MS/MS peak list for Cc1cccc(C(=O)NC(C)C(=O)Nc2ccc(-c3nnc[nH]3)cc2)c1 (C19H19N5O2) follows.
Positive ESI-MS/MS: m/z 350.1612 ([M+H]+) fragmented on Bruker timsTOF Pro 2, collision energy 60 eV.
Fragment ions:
small at m/z 107.0605 118.0532 160.0876.
medium at m/z 134.0717 161.0827 187.0986.
large at m/z 91.0542 119.0494.
Collision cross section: 199.8
